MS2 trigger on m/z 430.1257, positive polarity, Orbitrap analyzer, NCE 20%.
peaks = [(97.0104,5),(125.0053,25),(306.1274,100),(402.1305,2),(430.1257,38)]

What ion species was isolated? [M+H]+
Give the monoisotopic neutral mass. 429.1181
Formulas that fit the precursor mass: C21H23N3O3S2 (+0.8 ppm), C15H20ClN7O6 (+4.8 ppm), C11H22ClFN9O4P (-4.8 ppm); 111 CHNOPSFCl formulas within 5 ppm
Molecular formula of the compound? C21H23N3O3S2
Compound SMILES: CC1=C(c2ccccc2)S(=O)(=O)N=C1N1CCCN(C(=O)Cc2cccs2)CC1
What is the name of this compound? 1-[4-(4-METHYL-1,1-DIOXIDO-5-PHENYL-3-ISOTHIAZOLYL)-1,4-DIAZEPAN-1-YL]-2-(2-THIENYL)ETHANONE
